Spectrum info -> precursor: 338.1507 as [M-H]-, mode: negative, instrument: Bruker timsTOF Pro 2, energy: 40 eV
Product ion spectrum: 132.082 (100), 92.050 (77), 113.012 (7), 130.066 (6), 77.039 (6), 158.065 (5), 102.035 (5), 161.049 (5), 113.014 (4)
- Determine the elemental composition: C19H21N3O3
- Structure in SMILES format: c1(CCNC(=O)C2COCC(=O)N2Cc2ccccc2)ccccn1
- Compound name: 4-benzyl-5-oxo-N-[2-(pyridin-2-yl)ethyl]morpholine-3-carboxamide
